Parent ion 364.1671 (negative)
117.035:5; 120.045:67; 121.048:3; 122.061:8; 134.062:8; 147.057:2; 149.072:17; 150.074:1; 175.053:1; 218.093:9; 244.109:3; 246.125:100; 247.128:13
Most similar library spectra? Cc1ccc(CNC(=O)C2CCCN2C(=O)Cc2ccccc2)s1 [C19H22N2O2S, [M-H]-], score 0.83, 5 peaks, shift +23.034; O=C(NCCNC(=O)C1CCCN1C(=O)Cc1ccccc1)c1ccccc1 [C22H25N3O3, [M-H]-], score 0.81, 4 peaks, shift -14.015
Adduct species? [M-H]-
Formula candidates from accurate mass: C21H23N3O3 (+1.2 ppm), C20H28ClNO3 (-3.8 ppm), C21H26ClF2N (+6.0 ppm); 57 CHNOPSFCl formulas within 10 ppm
Which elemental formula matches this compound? C21H23N3O3
Deduced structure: NC(=O)c1ccc(CNC(=O)C2CCCN2C(=O)Cc2ccccc2)cc1
Which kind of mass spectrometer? Bruker timsTOF Pro 2
Energy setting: 40 eV
Collision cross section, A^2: 191.9
